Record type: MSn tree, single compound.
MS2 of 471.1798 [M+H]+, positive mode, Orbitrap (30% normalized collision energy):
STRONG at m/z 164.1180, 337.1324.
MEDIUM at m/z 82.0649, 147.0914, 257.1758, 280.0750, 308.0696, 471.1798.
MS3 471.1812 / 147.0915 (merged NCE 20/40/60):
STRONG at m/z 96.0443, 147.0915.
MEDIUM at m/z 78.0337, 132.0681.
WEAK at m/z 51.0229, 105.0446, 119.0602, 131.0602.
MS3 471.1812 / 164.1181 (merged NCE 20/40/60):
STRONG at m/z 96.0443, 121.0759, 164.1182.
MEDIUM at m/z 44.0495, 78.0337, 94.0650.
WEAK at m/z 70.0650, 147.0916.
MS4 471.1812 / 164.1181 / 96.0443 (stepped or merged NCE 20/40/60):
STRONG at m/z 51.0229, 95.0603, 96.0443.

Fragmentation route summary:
C22H27N6O4S+, minus C13H16N4O4S gives C9H11N2+
C22H27N6O4S+, minus C13H13N3O4S gives C9H14N3+
What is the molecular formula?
C22H26N6O4S
Proposed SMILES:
O=C(C1CCN(S(=O)(=O)c2ccc(-c3ccn[nH]3)o2)CC1)N1CCN(c2ccccn2)CC1
Compound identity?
1-(1-{[5-(1H-PYRAZOL-5-YL)FURAN-2-YL]SULFONYL}PIPERIDINE-4-CARBONYL)-4-(PYRIDIN-2-YL)PIPERAZINE
